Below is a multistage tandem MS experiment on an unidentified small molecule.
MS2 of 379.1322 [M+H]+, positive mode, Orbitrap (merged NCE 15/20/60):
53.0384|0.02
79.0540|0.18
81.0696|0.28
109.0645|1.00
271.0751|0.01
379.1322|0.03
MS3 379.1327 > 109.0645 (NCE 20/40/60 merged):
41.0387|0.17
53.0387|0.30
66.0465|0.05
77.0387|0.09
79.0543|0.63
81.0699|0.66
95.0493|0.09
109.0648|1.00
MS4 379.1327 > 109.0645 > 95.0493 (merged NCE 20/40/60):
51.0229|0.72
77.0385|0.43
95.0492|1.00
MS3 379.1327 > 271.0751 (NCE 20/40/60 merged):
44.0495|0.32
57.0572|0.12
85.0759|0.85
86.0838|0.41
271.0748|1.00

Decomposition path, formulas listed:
C18H23N2O5S+ -(C11H14N2O4S)-> C7H9O+ -(CH2)-> C6H7O+
C18H23N2O5S+ -(C7H8O)-> C11H15N2O4S+
- Which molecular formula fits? C18H22N2O5S
- Propose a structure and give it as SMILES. C1CN(C(=O)C2=C(C)CCC2)CCN1S(=O)(=O)c1ccc(C(=O)O)cc1
